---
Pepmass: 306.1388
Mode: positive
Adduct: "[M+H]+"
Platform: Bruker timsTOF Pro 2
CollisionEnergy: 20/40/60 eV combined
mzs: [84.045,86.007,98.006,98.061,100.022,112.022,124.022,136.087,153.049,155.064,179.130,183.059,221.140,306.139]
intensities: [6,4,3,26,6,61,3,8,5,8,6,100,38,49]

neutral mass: 305.1310
precursor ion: C14H20N5OS+
fragments: 221.140 C11H17N4O+, 183.059 C8H11N2OS+, 112.022 C5H6NS+
formula: C14H19N5OS
rdbe: 8
groups: tertiary amine; morpholine; thiazole
smiles: Cc1nnc(CN2CCOC(c3nccs3)C2)n1C1CC1
